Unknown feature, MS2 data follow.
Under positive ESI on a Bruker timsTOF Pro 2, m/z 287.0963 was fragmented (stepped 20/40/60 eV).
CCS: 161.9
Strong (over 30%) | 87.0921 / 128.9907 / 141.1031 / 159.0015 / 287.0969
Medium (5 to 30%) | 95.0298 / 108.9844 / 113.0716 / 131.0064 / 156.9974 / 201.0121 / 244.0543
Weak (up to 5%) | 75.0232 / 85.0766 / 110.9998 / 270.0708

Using [M+H]+, the arithmetic 287.0963 - 1.0073 gives 286.0890 Da for M.
Of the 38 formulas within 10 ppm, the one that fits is C13H16ClFN2O2 (+2.1 ppm, RDBE 6).
Breaking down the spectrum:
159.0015 C7H5ClFO+, loss of C6H12N2O
141.1031 C7H13N2O+, loss of C6H4ClFO
128.9907 C6H3ClF+, loss of C7H14N2O2
95.0298 C6H4F+, loss of C7H13ClN2O2
87.0921 C4H11N2+, loss of C9H6ClFO2
Structural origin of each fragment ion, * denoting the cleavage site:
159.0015 *COc1ccc(F)cc1Cl
141.1031 *CCC(=O)N1CCNCC1
128.9907 *c1ccc(F)cc1Cl
95.0298 *c1ccc(F)cc1*
The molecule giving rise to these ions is O=C(CCOc1ccc(F)cc1Cl)N1CCNCC1 (C13H16ClFN2O2).
